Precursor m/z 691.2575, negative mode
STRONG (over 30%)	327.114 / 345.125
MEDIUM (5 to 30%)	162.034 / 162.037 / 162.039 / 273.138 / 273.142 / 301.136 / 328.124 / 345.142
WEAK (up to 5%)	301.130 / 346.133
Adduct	[2M-H]-
Formula	C18H19FN2O4
Fragments	345.125 C18H18FN2O4-, 301.136 C17H18FN2O2-
Groups	carboxylic acid, amide, benzene ring, pyridine, piperidine, aryl fluoride
Smiles	O=C(O)CCC1CCCN(C(=O)c2cc(=O)[nH]c3cc(F)ccc23)C1
Instrument	Bruker timsTOF Pro 2
Collision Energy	60 eV
Ccs	240.8
